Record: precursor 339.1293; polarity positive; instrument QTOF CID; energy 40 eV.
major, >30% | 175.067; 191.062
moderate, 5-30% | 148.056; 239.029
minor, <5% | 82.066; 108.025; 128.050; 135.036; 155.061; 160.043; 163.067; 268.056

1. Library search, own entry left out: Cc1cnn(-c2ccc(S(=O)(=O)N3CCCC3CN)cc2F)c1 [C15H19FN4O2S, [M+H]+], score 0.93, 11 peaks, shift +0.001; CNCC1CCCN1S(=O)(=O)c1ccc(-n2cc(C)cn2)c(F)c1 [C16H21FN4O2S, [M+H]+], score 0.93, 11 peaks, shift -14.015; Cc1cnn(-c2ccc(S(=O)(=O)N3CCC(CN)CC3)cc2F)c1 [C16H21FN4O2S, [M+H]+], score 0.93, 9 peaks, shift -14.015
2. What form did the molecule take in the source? [M+H]+
3. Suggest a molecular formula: C15H19FN4O2S
4. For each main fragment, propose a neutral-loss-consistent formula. 239.029 C10H8FN2O2S+; 175.067 C10H8FN2+
5. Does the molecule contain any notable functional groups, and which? primary amine; sulfonamide; benzene ring; piperidine; pyrazole; aryl fluoride
6. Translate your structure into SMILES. Cc1cnn(-c2ccc(S(=O)(=O)N3CCC(N)CC3)cc2F)c1
